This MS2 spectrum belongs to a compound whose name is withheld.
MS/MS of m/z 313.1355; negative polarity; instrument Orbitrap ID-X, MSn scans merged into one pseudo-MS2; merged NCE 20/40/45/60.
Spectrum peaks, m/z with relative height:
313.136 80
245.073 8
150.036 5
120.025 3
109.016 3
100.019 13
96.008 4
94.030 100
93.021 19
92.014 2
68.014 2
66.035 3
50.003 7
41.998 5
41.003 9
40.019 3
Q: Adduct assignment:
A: [M-H]-
Q: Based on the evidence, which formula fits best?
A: C18H19FN2O2
Q: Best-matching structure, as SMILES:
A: O=C(NCc1ccc(F)cc1)c1ccnc(OC2CCCC2)c1
Q: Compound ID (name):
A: 2-(cyclopentyloxy)-N-(4-fluorobenzyl)isonicotinamide
